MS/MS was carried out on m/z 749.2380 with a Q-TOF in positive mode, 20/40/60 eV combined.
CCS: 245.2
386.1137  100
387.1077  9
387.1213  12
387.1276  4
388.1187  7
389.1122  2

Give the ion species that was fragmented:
[2M+Na]+
What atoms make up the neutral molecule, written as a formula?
C17H21N3O4S
